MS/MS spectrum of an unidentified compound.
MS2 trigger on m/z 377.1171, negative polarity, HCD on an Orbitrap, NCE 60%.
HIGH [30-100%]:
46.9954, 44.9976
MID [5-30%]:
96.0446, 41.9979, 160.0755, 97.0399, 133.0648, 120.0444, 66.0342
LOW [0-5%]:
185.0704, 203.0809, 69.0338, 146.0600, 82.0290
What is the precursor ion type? [M+HCOO]-
Report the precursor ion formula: C18H21N2O5S-
Identify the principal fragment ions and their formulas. 185.0704 C11H9N2O-, 160.0755 C10H10NO-, 133.0648 C9H9O-, 120.0444 C7H6NO-, 96.0446 C5H6NO-, 66.0342 C4H4N-, 46.9954 CH3S-, 41.9979 CNO-
What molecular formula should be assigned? C17H20N2O3S
Structural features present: amide, thioether, benzene ring, furan
SMILES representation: c1cccc(C(=O)NC(CCSC)C(=O)NCc2ccco2)c1
Common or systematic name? N-[1-{[(2-furylmethyl)amino]carbonyl}-3-(methylsulfanyl)propyl]benzamide
